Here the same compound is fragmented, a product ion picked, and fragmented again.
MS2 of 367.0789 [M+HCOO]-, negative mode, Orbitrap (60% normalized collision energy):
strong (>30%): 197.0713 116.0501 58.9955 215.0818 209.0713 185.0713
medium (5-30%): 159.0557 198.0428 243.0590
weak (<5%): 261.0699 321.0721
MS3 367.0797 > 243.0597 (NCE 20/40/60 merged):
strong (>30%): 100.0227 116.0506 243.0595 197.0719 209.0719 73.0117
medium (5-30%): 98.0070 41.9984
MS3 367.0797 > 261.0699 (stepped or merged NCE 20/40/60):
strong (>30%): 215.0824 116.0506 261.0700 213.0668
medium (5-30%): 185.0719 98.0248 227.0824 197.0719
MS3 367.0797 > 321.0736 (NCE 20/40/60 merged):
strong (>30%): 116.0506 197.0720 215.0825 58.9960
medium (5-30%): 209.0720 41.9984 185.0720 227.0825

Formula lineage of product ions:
C16H19N2O4S2- -(C3H8O3S)-> C13H11N2OS-
C16H19N2O4S2- -(C3H6O2S)-> C13H13N2O2S-
C16H19N2O4S2- -(CH2O2)-> C15H17N2O2S2-
formula	C15H18N2O2S2
smiles	O=C(NCC1(O)CSCCSC1)c1cc2ccccc2[nH]1
